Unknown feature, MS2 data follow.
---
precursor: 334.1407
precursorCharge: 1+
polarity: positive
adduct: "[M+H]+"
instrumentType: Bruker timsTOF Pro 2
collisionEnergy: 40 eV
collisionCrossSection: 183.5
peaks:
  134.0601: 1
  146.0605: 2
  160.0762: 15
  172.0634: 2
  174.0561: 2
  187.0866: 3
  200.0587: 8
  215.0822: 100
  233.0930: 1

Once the [M+H]+ adduct is accounted for, M = 334.1407 - 1.0073 = 333.1334 Da.
At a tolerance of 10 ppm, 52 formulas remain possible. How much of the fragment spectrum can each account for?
C17H15N7O -1.2 ppm, 98%
C16H19N3O5 +2.9 ppm, 100%
C14H16FN7O2 -4.6 ppm, 100%
C15H20N5O2P -6.1 ppm, 100%
C16H20ClN5O -6.6 ppm, 99%
Coverage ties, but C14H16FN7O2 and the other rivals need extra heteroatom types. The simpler C16H19N3O5 is right (+2.9 ppm; RDBE 9).
Here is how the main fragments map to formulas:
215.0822 C12H11N2O2+, loss of C4H9NO3
200.0587 C11H8N2O2+, loss of C5H12NO3
187.0866 C11H11N2O+, loss of C5H9NO4
Portions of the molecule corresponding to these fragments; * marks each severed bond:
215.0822 *C(=O)c1nc(-c2cccc(OC)c2)[nH]c1C
187.0866 *c1nc(-c2cccc(OC)c2)[nH]c1C
The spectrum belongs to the C16H19N3O5 compound [nH]1c(-c2cccc(OC)c2)nc(C(=O)NCC(C)(O)C(=O)O)c1C.
Any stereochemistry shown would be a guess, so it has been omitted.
